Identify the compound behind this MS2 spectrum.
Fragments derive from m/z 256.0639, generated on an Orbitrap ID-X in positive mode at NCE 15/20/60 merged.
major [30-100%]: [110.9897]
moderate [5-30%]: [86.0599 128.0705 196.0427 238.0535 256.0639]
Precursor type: [M+H]+
Formula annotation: C11H13NO4S
Identify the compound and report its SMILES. O=C(O)CC1COCCN1C(=O)c1cccs1
